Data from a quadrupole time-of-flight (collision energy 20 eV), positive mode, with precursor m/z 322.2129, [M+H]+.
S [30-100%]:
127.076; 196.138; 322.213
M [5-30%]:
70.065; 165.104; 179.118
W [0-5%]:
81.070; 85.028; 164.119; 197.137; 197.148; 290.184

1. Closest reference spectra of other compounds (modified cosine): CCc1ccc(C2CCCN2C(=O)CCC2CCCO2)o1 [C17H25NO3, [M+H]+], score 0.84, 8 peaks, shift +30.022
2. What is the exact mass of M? 321.2052
3. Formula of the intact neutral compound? C17H27N3O3
4. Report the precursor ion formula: C17H28N3O3+
5. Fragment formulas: 179.118 C10H15N2O+; 165.104 C9H13N2O+; 164.119 C9H14N3+; 127.076 C7H11O2+; 85.028 C4H5O2+; 70.065 C4H8N+
6. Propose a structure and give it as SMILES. COc1c(C2CCCN2C(=O)CCC2CCCO2)c(C)nn1C
